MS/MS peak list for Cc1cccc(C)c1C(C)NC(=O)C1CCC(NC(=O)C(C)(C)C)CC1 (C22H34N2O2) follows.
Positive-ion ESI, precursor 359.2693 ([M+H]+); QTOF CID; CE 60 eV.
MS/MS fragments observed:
133.102 100.0 C10H13+
105.070 80.5 C8H9+
131.086 59.3 C10H11+
126.092 41.7 C7H12NO+
91.055 36.4 C7H7+
115.055 24.5 C9H7+
117.070 24.3 C9H9+
118.078 19.5 C9H10+
125.108 8.9 C7H13N2+
79.055 8.3 C6H7+
Ion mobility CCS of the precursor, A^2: 193.8
